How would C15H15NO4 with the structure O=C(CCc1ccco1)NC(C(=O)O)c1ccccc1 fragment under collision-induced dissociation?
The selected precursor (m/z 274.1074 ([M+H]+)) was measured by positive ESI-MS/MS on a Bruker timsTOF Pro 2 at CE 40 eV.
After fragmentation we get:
135.0444 74
107.0497 64
106.0656 63
95.0493 4
81.0340 100
79.0547 57
77.0389 15
